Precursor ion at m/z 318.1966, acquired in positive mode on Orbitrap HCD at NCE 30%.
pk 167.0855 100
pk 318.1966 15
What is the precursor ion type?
[M+H]+
Molecular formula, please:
C21H23N3
Fragment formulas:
167.0855 C13H11+
Functional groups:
tertiary amine, benzene ring, pyrazole
Give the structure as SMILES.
Cc1cnn(CC2CN(C(c3ccccc3)c3ccccc3)C2)c1
